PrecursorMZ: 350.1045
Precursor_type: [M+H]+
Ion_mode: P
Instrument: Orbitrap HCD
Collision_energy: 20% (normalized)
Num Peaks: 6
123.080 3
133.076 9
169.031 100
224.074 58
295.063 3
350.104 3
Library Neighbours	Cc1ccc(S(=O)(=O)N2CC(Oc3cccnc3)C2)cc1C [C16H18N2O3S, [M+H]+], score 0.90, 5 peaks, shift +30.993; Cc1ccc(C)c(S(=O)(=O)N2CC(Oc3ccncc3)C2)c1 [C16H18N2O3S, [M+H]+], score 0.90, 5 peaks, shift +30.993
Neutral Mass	349.0984
Candidate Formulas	C11H22Cl2FN3O4 (+0.2 ppm), C12H17ClF5N3O (-2.3 ppm), C17H19NO5S (-3.4 ppm), C15H13F2N5O3 (-4.1 ppm); 45 CHNOPSFCl formulas within 5 ppm
Formula	C17H19NO5S
Smiles	CCc1ccc(S(=O)(=O)N2CC(Oc3cc(C)oc(=O)c3)C2)cc1
